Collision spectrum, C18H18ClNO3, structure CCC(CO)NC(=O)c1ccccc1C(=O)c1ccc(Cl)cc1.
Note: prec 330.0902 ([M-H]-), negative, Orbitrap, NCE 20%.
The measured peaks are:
330.0895:59[C18H17ClNO3-] 218.0812:100[C12H12NO3-] 190.0864:15[C11H12NO2-] 188.0708:15[C11H10NO2-] 172.0759:34[C11H10NO-] 146.0239:92[C8H4NO2-]
